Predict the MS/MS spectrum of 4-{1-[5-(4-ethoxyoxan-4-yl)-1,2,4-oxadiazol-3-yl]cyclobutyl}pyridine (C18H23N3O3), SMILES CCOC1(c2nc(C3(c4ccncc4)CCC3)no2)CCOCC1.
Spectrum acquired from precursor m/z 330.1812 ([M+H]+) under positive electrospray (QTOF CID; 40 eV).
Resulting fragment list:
101.0602 11 C5H9O2+
104.0499 10 C7H6N+
123.0557 4 C6H7N2O+
129.0915 7 C7H13O2+
130.0657 5 C9H8N+
131.0609 100 C8H7N2+
132.0808 3 C9H10N+
146.0717 7 C8H8N3+
174.0668 9 C9H8N3O+
226.0975 6 C13H12N3O+
256.1086 4 C14H14N3O2+
302.1505 65 C16H20N3O3+
